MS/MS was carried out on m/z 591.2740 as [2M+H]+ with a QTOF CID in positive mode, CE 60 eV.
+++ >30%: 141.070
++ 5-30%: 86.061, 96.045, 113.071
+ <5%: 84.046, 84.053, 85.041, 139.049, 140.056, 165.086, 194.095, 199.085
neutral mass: 295.1321
precursor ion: C34H35N6O4+
fragments: 141.070 C11H9+; 113.071 C5H9N2O+; 96.045 C5H6NO+
formula: C17H17N3O2
rdbe: 11
groups: urea; benzene ring
smiles: Cc1noc(C)c1NC(=O)NCc1ccc2ccccc2c1
